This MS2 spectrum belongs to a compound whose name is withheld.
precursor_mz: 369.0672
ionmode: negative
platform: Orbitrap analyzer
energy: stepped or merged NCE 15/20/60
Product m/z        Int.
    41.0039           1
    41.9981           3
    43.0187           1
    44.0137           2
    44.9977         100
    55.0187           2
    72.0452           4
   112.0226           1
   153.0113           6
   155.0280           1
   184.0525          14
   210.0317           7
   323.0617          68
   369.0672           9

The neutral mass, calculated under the [M+HCOO]- assumption, is 369.0672 - 44.9982 = 324.0690 Da.
Note: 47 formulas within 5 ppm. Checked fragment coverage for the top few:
C11H15F3N4S2 -0.1 ppm, 100%
C9H12N10S2 +0.7 ppm, 100%
C13H13FN4O3S -0.7 ppm, 100%
C15H17ClN2O2S -2.9 ppm, 100%
C15H17ClN2O2S and C9H12N10S2 tie on the fragments. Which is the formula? C15H17ClN2O2S (-2.9 ppm, RDBE 8).
Key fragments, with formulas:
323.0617 C15H16ClN2O2S-, loss of formic acid from the adduct (CH2O2)
210.0317 C10H9ClNO2-, loss of C6H9NO2S
153.0113 C8H6ClO-, loss of C8H12N2O3S
72.0452 C3H6NO-, loss of C13H12ClNO3S
41.9981 CNO-, loss of C15H18ClNO3S; cyanate
Substructures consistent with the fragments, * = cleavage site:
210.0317 *C(=O)NCCC(O)c1cccc(Cl)c1
153.0113 *CC(O)c1cccc(Cl)c1
Here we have 1-(3-(3-chlorophenyl)-3-hydroxypropyl)-3-(thiophen-2-ylmethyl)urea, C15H17ClN2O2S, whose SMILES is O=C(NCCC(O)c1cccc(Cl)c1)NCc1cccs1.
